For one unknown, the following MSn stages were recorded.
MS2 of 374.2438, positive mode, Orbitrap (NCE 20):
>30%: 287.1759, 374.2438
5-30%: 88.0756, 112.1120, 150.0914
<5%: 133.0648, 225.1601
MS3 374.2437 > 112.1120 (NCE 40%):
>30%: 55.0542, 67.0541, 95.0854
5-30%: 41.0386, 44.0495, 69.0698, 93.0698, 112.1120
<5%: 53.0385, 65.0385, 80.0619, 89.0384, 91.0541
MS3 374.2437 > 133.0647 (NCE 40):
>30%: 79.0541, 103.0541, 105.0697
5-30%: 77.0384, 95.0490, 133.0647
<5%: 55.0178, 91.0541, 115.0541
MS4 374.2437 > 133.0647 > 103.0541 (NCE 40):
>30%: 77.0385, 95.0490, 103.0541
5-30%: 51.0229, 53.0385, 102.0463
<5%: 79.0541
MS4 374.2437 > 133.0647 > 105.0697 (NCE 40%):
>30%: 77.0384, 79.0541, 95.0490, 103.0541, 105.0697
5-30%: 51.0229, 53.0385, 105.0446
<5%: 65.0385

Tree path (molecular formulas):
C21H32N3O3+ -(C14H18N2O3)-> C7H14N+
C21H32N3O3+ -(C12H23N3O2)-> C9H9O+ -(CH2O)-> C8H7+
C21H32N3O3+ -(C12H23N3O2)-> C9H9O+ -(CO)-> C8H9+
1. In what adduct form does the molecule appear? [M+H]+
2. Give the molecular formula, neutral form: C21H31N3O3
3. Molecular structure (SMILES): C(NC(=O)NC1COc2ccccc2C1)C1(N2CCOCC2)CCCCC1
